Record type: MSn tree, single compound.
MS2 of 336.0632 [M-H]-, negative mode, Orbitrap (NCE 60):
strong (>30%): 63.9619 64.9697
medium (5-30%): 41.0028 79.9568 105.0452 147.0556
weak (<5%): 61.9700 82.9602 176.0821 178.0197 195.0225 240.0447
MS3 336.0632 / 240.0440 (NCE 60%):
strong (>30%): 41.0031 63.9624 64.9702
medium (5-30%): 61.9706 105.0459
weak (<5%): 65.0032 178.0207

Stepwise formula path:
C12H13F3N3O3S-, minus C3H3F3 gives C9H10N3O3S-
formula	C12H14F3N3O3S
smiles	Cn1nccc1-c1ccc(CNS(=O)(=O)CCC(F)(F)F)o1
